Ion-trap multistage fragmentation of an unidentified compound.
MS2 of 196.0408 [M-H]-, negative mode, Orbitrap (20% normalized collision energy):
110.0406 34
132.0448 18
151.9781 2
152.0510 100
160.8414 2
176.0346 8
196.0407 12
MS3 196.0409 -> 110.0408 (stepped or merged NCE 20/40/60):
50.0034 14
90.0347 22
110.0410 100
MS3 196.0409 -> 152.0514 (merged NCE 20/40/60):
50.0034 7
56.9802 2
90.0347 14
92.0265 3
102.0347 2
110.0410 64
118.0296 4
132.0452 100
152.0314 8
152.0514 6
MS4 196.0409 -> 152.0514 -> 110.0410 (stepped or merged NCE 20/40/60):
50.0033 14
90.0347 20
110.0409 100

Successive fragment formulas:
C9H7FNO3- -(C3H2O3)-> C6H5FN-
C9H7FNO3- -(CO2)-> C8H7FNO- -(C2H2O)-> C6H5FN-
1. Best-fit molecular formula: C9H8FNO3
2. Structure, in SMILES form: CC(=O)Nc1cc(C(=O)O)ccc1F
3. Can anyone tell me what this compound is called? 3-acetamido-4-fluorobenzoic acid
